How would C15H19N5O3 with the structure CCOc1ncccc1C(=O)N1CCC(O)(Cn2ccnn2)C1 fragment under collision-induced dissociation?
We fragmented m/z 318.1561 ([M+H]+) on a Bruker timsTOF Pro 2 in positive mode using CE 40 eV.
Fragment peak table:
82.0660:3
94.0295:17
122.0244:100
122.0610:2
124.0401:4
150.0558:42
CCS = 169.0
